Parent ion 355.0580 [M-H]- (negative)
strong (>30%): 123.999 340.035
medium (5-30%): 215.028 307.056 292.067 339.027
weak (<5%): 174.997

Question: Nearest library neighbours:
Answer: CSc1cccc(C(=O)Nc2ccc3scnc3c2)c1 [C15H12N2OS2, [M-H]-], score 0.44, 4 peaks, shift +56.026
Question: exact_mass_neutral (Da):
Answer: 356.0653
Question: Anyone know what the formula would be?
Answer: C18H16N2O2S2
Question: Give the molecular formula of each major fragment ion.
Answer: 340.035 C17H12N2O2S2-; 215.028 C11H7N2OS-; 123.999 C6H4OS-
Question: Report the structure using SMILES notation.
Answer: c1cc(S(C)=O)ccc1C(=O)Nc1ccc2nc(C3CC3)sc2c1
Question: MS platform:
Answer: Bruker timsTOF Pro 2
Question: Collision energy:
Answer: 40 eV
Question: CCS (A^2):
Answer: 194.2
